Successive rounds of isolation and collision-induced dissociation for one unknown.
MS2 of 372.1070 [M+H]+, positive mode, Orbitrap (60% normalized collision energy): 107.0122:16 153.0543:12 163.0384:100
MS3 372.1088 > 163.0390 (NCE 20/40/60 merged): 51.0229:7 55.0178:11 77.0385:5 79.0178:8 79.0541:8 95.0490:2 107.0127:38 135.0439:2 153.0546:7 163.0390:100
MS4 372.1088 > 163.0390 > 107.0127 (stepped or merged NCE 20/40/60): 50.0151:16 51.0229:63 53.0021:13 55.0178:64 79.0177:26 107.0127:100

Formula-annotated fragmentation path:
C19H18NO7+ -(C10H11NO4)-> C9H7O3+ -(C3H4O)-> C6H3O2+
{"formula": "C19H17NO7", "smiles": "COC(=O)c1ccc(C(=O)OC)c(NC(=O)c2ccc3c(c2)OCCO3)c1"}
